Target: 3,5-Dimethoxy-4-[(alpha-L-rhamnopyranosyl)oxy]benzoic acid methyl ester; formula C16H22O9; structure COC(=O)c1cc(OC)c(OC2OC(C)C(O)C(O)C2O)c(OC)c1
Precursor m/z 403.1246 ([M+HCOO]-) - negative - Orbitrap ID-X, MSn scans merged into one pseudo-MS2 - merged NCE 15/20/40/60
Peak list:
 Peak m/z Abundance       ion
-----------------------------
   44.998       100     CHO2-
   65.003        16     C4HO-
   94.006         2   C5H2O2-
   97.029        18   C5H5O2-
  137.996         3
  153.019        20
  181.014        48
  196.037        48   C9H8O5-
  211.061        19 C10H11O5-
